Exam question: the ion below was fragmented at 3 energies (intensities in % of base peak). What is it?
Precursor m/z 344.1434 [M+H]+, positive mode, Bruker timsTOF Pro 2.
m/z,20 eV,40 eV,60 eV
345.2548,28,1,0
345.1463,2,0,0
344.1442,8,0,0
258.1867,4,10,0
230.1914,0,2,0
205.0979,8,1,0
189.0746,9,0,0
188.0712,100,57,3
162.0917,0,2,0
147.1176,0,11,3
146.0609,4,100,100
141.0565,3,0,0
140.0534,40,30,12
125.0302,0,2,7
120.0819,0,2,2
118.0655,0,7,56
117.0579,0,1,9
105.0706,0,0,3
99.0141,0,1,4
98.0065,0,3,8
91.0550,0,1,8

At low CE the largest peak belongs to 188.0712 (C11H10NO2+); by high CE, 146.0609 (C9H8NO+) is largest.
Fragments	188.0712 C11H10NO2+; 146.0609 C9H8NO+; 140.0534 C7H10NS+; 118.0655 C8H8N+
Formula	C18H21N3O2S
Smiles	CCC(C)(NC(=O)c1ccc2c(c1)CCN2C(C)=O)c1nccs1
